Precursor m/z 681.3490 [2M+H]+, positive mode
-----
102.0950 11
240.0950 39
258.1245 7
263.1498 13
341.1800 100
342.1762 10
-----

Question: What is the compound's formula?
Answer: C16H22F2N4O2
Question: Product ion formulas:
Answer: 263.1498 C13H19N4O2+
Question: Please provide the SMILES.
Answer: C1CC(O)CN(C(=O)c2cnn3c2NC(C2CC2)CC3C(F)F)C1
Question: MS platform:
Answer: Bruker timsTOF Pro 2
Question: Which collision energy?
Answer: 60 eV
Question: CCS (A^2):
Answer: 240.8
